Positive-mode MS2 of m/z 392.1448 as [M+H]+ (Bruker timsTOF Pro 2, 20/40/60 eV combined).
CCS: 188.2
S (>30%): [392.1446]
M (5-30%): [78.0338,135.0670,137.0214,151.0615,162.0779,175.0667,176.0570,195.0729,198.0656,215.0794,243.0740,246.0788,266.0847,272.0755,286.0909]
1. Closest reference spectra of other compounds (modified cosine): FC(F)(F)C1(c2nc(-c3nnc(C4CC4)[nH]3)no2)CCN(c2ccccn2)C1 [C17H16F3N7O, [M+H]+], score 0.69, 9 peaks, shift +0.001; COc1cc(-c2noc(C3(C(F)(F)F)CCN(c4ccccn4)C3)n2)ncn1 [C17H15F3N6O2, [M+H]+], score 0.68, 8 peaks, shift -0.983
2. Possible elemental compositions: C16H23F2N3O4S (-0.5 ppm), C17H16F3N7O (+1.7 ppm), C15H24ClFN5O2P (+9.0 ppm); 122 CHNOPSFCl formulas within 10 ppm
3. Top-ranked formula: C17H16F3N7O
4. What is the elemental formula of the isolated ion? C17H17F3N7O+
5. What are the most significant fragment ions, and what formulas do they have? 286.0909 C11H11F3N5O+, 246.0788 C11H9FN5O+, 215.0794 C10H10F3N2+, 176.0570 C7H6N5O+, 135.0670 C6H7N4+
6. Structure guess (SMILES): Cc1ncc(-c2noc(C3(C(F)(F)F)CCN(c4ccccn4)C3)n2)c(N)n1
